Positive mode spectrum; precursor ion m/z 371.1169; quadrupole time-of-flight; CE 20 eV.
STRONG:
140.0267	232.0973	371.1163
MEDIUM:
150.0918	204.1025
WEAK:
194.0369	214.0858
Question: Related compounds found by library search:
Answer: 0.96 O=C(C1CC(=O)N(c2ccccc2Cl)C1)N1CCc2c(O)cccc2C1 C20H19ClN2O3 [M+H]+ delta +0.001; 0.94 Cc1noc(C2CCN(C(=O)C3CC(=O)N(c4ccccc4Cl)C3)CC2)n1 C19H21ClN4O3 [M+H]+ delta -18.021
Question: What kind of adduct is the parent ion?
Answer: [M+H]+
Question: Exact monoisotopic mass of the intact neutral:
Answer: 370.1084
Question: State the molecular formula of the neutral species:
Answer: C20H19ClN2O3
Question: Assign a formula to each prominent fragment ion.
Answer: 232.0973 C13H14NO3+; 204.1025 C12H14NO2+; 140.0267 C7H7ClN+
Question: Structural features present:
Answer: amide, lactam, phenol, benzene ring, aryl chloride
Question: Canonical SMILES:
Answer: O=C(C1CC(=O)N(c2ccccc2Cl)C1)N1CCc2ccc(O)cc2C1
Question: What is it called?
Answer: 1-(2-chlorophenyl)-4-(7-hydroxy-1,2,3,4-tetrahydroisoquinoline-2-carbonyl)pyrrolidin-2-one
